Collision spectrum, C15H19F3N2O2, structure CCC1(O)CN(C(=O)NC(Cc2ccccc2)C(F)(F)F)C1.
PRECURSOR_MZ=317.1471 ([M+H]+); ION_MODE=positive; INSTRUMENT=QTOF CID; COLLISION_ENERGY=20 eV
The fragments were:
[84.0813, 96] <C5H10N+>; [102.0917, 17] <C5H12NO+>; [110.0604, 8] <C6H8NO+>; [128.0709, 32] <C6H10NO2+>; [299.1366, 12] <C15H18F3N2O+>; [317.1471, 100] <C15H20F3N2O2+>
CCS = 167.3
